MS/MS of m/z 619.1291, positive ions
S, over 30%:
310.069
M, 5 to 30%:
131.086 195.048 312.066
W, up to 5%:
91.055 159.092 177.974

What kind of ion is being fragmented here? [2M+H]+
What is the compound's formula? C13H15N3O2S2
Major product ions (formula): 195.048 C10H11O2S+, 131.086 C10H11+
Candidate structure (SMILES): Cc1nnc(NS(=O)(=O)c2ccc3c(c2)CCCC3)s1
Instrument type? Bruker timsTOF Pro 2
Energy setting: stepped 20/40/60 eV
CCS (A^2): 239.4
